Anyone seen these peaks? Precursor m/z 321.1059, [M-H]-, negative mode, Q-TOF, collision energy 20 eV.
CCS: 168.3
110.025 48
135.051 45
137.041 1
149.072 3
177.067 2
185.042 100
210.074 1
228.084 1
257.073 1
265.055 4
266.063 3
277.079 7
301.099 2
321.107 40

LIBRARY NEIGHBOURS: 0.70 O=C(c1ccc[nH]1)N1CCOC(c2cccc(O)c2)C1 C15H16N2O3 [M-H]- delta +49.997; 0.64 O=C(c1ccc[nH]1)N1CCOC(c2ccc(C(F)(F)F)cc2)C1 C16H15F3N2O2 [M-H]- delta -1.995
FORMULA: C16H16F2N2O3
FRAGMENTS: 277.079 C14H11F2N2O2-, 185.042 C9H7F2O2-, 110.025 C5H4NO2-
SMILES: O=C(c1ccc[nH]1)N1CCOC(c2cccc(OC(F)F)c2)C1
NAME: 2-[3-(difluoromethoxy)phenyl]-4-(1H-pyrrole-2-carbonyl)morpholine
